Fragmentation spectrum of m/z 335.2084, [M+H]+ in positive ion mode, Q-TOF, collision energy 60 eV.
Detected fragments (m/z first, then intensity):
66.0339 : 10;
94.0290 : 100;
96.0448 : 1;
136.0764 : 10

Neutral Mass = 334.2005
Precursor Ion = C17H27N4O3+
Fragments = 136.0764 C8H10NO+; 94.0290 C5H4NO+; 66.0339 C4H4N+
Formula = C17H26N4O3
Rdbe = 7
Groups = amide; tertiary amine; piperazine
Smiles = C1OCCC1(C(N)=O)N1CCN(C(=O)c2cccn2C(C)C)CC1
